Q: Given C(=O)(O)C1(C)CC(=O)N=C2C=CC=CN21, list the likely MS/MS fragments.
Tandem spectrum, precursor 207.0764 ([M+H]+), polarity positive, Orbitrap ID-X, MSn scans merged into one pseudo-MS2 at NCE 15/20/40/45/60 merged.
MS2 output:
#ProductMz	intensity	label
207.076	1000	C10H11N2O3+
189.066	281	C10H9N2O2+
161.071	256	C9H9N2O+
96.044	238	C5H6NO+
95.060	162	C5H7N2+
107.060	99	C6H7N2+
85.028	60	C4H5O2+
119.060	51	C7H7N2+
147.055	49	C8H7N2O+
78.034	48	C5H4N+
121.040	47	C6H5N2O+
143.060	33	C9H7N2+
